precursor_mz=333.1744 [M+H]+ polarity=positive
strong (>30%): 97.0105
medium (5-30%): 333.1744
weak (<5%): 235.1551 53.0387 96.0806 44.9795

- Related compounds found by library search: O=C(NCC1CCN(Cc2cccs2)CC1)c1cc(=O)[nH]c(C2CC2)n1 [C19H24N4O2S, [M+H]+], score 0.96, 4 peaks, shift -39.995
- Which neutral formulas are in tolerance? C17H24N4OS (+0.1 ppm), C17H30ClO2P (-0.2 ppm), C9H26ClFN8S (-0.7 ppm), C15H26FN2O3P (+1.9 ppm), C14H22F2N4O3 (+3.4 ppm); 19 CHNOPSFCl formulas within 5 ppm
- State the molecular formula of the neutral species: C17H24N4OS
- Resolved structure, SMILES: Cc1cc(C(=O)NCC2CCN(Cc3cccs3)CC2)n(C)n1
- Instrument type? Orbitrap ID-X
- Which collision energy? merged NCE 20/30/60
